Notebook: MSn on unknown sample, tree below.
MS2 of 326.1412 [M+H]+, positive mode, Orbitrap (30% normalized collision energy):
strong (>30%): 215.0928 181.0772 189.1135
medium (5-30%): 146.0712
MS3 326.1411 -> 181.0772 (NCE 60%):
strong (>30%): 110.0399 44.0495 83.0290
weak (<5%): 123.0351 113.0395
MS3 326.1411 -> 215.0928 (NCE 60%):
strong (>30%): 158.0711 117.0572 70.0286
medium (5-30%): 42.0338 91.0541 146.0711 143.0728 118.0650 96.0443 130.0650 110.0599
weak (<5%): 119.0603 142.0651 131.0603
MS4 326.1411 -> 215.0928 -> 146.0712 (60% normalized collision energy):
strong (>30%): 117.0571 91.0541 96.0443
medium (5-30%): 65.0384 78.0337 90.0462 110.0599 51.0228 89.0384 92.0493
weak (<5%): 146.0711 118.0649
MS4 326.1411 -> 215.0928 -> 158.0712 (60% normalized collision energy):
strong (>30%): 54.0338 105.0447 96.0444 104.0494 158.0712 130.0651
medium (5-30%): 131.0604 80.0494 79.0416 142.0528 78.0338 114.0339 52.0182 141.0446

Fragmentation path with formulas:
C17H17FN5O+ -(C8H7N3)-> C9H10FN2O+
C17H17FN5O+ -(C6H6FN)-> C11H11N4O+ -(C3H3NO)-> C8H8N3+
C17H17FN5O+ -(C6H6FN)-> C11H11N4O+ -(C2H3NO)-> C9H8N3+
- Determine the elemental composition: C17H16FN5O
- Connectivity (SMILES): c1cccnc1-c1ccn(CCNC(=O)Nc2ccc(F)cc2)n1
